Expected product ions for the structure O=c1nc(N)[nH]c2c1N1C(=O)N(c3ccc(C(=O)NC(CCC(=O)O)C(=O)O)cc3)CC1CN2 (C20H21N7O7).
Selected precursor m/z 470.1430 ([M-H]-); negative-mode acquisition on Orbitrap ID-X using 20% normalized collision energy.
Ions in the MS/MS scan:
LARGE, over 30%: 470.1408 | MEDIUM, 5 to 30%: 341.0983; 426.1508; 452.1299 | SMALL, up to 5%: 383.1456
